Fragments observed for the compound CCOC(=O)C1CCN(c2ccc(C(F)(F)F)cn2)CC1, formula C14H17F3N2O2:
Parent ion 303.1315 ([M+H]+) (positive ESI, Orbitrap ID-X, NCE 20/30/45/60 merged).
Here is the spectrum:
Intense (over 30%): 175.0478 229.0947 257.0895 303.1313
Moderate (5 to 30%): 201.0633 227.0792
Faint (up to 5%): 55.0542 67.0541 95.0490 163.0477 164.0318 239.0790 275.1001
